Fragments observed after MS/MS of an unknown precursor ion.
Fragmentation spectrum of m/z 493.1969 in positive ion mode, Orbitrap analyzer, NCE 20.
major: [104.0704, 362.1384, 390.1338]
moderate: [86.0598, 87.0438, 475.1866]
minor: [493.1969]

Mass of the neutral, [M+H]+ basis: 493.1969 - 1.0073 = 492.1896 Da
Of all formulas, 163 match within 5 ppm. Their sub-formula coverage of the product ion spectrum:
C27H28N2O7 -0.1 ppm, 100%
C19H29F5N2O7 +0.3 ppm, 100%
C17H26F2N8O7 +0.8 ppm, 100%
Rather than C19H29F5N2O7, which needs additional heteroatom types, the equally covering C27H28N2O7 is selected (-0.1 ppm, RDBE 15).
Major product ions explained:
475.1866 C27H27N2O6+, loss of water (H2O)
390.1338 C23H20NO5+, loss of C4H9NO2
362.1384 C22H20NO4+, loss of C5H9NO3
104.0704 C4H10NO2+, loss of C23H19NO5
86.0598 C4H8NO+, loss of C23H21NO6
ID: O=C(O)CCCNC(=O)C(Cc1ccccc1)NC(=O)COc1ccc2c3c(c(=O)oc2c1)CCC3  FORMULA: C27H28N2O7
